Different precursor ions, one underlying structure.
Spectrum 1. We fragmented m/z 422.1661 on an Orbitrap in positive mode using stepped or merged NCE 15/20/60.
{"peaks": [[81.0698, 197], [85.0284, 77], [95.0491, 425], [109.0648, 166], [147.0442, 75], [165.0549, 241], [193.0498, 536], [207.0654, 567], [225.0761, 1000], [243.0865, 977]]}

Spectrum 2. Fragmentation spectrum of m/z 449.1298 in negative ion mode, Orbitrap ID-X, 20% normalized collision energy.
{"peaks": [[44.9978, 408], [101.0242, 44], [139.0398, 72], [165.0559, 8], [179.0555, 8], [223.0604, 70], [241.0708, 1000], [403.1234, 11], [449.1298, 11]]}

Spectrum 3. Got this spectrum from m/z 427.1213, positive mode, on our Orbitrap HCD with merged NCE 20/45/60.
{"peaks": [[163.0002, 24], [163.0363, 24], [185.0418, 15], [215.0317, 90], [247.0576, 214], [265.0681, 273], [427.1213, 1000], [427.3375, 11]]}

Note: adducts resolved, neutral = 404.1323 from 422.1661 as [M+NH4]+, 404.1316 from 449.1298 as [M+HCOO]-, 404.1321 from 427.1213 as [M+Na]+.
1. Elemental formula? C17H24O11
2. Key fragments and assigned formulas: from the [M+NH4]+ precursor, 243.0865 C11H15O6+; 225.0761 C11H13O5+; 207.0654 C11H11O4+; 193.0498 C10H9O4+; 95.0491 C6H7O+
3. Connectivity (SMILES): COC(=O)C1=COC(OC2OC(CO)C(O)C(O)C2O)C2C(C)CC(=O)C12O
4. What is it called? Hastatoside
